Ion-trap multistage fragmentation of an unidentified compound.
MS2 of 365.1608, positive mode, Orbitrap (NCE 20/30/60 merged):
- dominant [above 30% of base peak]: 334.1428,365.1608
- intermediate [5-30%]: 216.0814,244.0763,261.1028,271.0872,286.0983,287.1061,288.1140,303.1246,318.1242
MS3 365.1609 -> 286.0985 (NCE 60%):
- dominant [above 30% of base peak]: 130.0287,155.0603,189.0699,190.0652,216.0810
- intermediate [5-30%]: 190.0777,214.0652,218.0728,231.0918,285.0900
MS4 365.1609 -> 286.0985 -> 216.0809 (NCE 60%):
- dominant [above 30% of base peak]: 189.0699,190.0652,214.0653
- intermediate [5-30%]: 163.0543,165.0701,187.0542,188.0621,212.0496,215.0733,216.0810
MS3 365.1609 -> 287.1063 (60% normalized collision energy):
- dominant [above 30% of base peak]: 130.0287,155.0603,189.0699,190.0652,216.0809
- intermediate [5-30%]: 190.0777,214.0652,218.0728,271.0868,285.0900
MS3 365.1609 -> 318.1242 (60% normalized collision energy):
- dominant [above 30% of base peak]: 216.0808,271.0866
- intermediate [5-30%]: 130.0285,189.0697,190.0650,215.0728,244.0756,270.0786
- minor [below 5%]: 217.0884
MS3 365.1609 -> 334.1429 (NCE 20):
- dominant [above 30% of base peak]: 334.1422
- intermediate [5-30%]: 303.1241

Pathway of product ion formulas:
C20H21N4O3+ -(C2H9NO2)-> C18H12N3O+
C20H21N4O3+ -(CH5NO)-> C19H16N3O2+
C20H21N4O3+ -(CH3O)-> C19H18N4O2+
Determine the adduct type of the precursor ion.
[M+H]+
Molecular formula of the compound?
C20H20N4O3
Compound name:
N-methoxy-4-[5-[4-(N-methoxycarbamimidoyl)phenyl]furan-2-yl]benzenecarboximidamide
SMILES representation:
CON=C(N)c1ccc(-c2ccc(-c3ccc(C(N)=NOC)cc3)o2)cc1
